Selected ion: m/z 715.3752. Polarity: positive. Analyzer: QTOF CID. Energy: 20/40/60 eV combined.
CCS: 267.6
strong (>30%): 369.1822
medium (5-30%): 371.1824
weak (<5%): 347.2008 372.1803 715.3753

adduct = [2M+Na]+
formula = C16H30N2O4S
rdbe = 3
